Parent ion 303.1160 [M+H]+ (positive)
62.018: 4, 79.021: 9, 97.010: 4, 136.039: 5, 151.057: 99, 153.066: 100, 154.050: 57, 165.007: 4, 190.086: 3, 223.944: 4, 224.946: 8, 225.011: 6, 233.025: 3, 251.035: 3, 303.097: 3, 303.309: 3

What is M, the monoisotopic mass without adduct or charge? 302.1089
Neutral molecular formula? C16H18N2O2S
Can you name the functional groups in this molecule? amide; pyridine; thiophene
Structure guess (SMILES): Cn1cccc(C(=O)NC2(c3cccs3)CCCC2)c1=O
Instrument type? Orbitrap ID-X
Energy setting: NCE 20
